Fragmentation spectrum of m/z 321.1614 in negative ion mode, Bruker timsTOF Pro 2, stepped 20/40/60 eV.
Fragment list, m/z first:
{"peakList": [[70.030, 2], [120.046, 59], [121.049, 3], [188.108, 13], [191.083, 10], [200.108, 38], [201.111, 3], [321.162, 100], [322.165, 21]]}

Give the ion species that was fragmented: [M-H]-
Formula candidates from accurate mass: C14H28Cl2N4 (-1.3 ppm), C20H22N2O2 (+1.7 ppm), C18H21F3N2 (+9.3 ppm), C15H20F2N6 (-9.5 ppm); 27 CHNOPSFCl formulas within 10 ppm
Assigned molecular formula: C20H22N2O2
Exercise: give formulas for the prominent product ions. 200.108 C13H14NO-, 191.083 C10H11N2O2-, 188.108 C12H14NO-, 120.046 C7H6NO-
Which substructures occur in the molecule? amide; benzene ring
Elucidated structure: O=C(CCNC(=O)c1ccccc1)NC1CCCc2ccccc21
Compound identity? 3-(phenylformamido)-N-(1,2,3,4-tetrahydronaphthalen-1-yl)propanamide
